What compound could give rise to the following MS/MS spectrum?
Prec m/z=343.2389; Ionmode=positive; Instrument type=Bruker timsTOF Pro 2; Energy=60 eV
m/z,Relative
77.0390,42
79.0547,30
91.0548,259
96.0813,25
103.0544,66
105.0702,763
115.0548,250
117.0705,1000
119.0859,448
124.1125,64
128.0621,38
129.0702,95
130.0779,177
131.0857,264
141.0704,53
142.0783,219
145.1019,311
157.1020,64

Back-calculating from [M+H]+, 343.2389 - 1.0073 yields a neutral mass of 342.2316 Da.
A 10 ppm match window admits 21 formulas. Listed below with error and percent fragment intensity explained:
C21H30N2O2 +2.6 ppm, 100%
C14H27FN8O +7.1 ppm, 89%
C16H28F2N6 -8.0 ppm, 89%
C26H30 -9.1 ppm, 98%
m/z 124.1125 fits C21H30N2O2 (as C8H14N+) and rules out C26H30.
In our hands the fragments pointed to C21H30N2O2: +2.6 ppm, RDBE 8.
MS2 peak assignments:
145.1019 C11H13+, loss of C10H18N2O2
131.0857 C10H11+, loss of C11H20N2O2
119.0859 C9H11+, loss of C12H20N2O2
117.0705 C9H9+, loss of C12H22N2O2
115.0548 C9H7+, loss of C12H24N2O2
105.0702 C8H9+, loss of C13H22N2O2
91.0548 C7H7+, loss of C14H24N2O2
The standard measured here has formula C21H30N2O2 and structure C1CC1N1CCC(NC(=O)C2(c3ccc(C)cc3)CCOCC2)CC1.
